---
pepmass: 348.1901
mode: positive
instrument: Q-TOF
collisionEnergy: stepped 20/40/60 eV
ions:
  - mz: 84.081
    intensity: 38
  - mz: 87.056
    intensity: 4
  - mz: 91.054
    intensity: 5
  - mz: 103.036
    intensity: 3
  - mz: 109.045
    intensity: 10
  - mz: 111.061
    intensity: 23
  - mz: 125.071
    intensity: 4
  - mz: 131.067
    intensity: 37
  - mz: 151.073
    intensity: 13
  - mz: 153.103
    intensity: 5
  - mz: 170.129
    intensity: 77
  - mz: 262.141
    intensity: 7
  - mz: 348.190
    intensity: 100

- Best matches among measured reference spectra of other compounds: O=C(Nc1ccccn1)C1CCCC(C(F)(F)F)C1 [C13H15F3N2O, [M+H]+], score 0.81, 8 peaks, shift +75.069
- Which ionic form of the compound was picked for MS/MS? [M+H]+
- State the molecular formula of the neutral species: C16H24F3N3O2
- Fragment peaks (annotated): 262.141 C13H19F3NO+; 170.129 C8H16N3O+; 153.103 C8H13N2O+; 151.073 C7H10F3+; 131.067 C7H9F2+; 111.061 C7H8F+; 109.045 C7H6F+; 84.081 C5H10N+
- Structure, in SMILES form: O=C(C1CCCCC1C(F)(F)F)N1CCC(N2CCNC2=O)CC1
